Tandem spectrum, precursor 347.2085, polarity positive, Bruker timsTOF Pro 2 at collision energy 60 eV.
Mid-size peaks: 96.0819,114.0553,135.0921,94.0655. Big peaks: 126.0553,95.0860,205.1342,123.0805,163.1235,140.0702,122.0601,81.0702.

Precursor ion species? [M+H]+. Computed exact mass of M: 346.2005. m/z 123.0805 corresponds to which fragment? C8H11O+. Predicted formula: C18H26N4O3. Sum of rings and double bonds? 8. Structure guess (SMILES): CNC(=O)C1CC(=O)N(C2CN(C(=O)CC3(C#N)CCCCC3)C2)C1. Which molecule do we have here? 1-{1-[2-(1-cyanocyclohexyl)acetyl]azetidin-3-yl}-N-methyl-5-oxopyrrolidine-3-carboxamide.
